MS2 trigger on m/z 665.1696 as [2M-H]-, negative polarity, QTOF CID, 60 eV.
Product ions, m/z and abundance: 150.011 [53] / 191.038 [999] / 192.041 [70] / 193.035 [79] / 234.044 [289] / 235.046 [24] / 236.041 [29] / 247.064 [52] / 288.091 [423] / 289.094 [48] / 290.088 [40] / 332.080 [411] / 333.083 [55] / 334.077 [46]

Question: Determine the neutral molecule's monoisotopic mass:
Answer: 333.0880
Question: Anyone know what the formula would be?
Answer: C16H16ClN3O3
Question: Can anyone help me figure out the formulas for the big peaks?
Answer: 332.080 C16H15ClN3O3-; 288.091 C15H15ClN3O-; 247.064 C13H12ClN2O-; 234.044 C11H9ClN3O-; 191.038 C10H8ClN2-
Question: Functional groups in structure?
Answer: carboxylic acid; amide; benzene ring; pyrrolidine; pyrazole; aryl chloride
Question: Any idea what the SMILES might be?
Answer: Cc1nn(-c2ccc(Cl)cc2)cc1C(=O)N1CCC(C(=O)O)C1
